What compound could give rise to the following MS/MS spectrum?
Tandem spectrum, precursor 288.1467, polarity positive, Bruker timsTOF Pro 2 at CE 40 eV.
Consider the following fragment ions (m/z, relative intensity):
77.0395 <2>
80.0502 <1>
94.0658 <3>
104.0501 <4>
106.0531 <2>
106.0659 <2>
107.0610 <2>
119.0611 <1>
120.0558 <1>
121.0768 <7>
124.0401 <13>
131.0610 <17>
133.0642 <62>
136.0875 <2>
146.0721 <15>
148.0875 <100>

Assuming [M+H]+, what neutral mass results? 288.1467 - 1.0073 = 287.1394 Da.
20 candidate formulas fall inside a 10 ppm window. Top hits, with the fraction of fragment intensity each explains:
C14H17N5O2 +4.2 ppm, 99%
C9H15F2N9 -8.4 ppm, 94%
C19H17N3 -9.8 ppm, 93%
For C14H17N5O2, m/z 124.0401 corresponds to C6H6NO2+; C9H15F2N9 offers no such fragment.
Fragments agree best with C14H17N5O2, which has 9 rings plus double bonds and a +4.2 ppm error.
Annotated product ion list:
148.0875 C8H10N3+, loss of C6H8N2O2
146.0721 C8H8N3+, loss of C6H10N2O2
131.0610 C8H7N2+, loss of C6H11N3O2
124.0401 C6H6NO2+, loss of C8H12N4
121.0768 C7H9N2+, loss of C7H9N3O2
So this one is 6-[1-(5-ethyl-1,3-oxazole-4-carbonyl)pyrrolidin-2-yl]pyridazin-3-amine, C14H17N5O2, with SMILES CCc1ocnc1C(=O)N1CCCC1c1ccc(N)nn1.
